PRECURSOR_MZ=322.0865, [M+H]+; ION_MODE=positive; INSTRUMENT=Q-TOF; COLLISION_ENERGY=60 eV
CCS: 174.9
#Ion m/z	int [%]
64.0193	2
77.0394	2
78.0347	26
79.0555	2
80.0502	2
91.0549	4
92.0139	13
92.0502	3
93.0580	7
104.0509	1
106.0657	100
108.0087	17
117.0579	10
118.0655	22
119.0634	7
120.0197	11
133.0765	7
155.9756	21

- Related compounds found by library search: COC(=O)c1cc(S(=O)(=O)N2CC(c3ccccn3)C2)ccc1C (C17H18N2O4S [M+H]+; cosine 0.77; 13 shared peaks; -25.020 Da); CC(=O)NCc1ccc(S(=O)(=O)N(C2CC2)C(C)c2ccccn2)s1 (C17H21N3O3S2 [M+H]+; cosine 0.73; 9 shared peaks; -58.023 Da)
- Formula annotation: C14H15N3O4S
- Name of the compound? methyl 4-{[3-(pyridin-2-yl)azetidin-1-yl]sulfonyl}-1H-pyrrole-2-carboxylate
- Molecular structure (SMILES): COC(=O)c1cc(S(=O)(=O)N2CC(c3ccccn3)C2)c[nH]1
